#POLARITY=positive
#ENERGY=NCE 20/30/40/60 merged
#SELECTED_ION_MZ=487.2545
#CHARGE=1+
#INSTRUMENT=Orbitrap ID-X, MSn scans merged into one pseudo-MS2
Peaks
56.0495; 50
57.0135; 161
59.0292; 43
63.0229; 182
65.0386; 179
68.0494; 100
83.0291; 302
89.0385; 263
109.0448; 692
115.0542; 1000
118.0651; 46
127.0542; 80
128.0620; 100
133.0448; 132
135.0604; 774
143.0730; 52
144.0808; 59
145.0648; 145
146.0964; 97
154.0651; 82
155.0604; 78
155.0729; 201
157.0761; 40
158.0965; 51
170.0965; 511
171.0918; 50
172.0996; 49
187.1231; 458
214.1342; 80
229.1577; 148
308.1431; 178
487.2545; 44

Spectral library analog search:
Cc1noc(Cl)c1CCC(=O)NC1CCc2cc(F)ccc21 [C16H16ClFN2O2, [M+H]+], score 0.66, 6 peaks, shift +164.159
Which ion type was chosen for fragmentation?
[M+H]+
MolecularFormula:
C26H35FN4O2S
Any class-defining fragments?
109.0448 = fluorobenzyl
What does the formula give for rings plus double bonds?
11
functional_groups:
tertiary amine, aniline nitrogen, sulfonamide, benzene ring, piperazine, pyrrolidine, aryl fluoride
Best-matching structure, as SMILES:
CN(C)C1CN(C2CCc3cccc(F)c32)CC1c1ccc(N2CCN(S(C)(=O)=O)CC2)cc1
